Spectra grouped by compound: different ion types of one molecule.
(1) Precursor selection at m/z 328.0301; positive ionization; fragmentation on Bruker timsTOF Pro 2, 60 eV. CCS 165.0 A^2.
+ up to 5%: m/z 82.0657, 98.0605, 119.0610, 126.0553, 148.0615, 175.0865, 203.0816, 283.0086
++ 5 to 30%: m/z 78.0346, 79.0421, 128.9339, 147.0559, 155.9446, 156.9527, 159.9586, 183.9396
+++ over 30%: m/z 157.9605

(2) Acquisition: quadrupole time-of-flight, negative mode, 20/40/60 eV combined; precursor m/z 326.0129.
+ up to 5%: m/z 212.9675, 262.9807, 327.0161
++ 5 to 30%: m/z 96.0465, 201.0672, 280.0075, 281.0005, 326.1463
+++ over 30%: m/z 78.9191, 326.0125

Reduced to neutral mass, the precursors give 327.0228 from 328.0301 as [M+H]+, 327.0202 from 326.0129 as [M-H]-.
FORMULA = C12H14BrN3O3
FRAGMENTS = from the [M-H]- precursor, 280.0075 C11H11BrN3O-; 262.9807 C11H8BrN2O-; 201.0672 C11H9N2O2-; 96.0465 C5H6NO-; 78.9191 Br-
SMILES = NC(=O)C1(O)CCCN(C(=O)c2ccncc2Br)C1
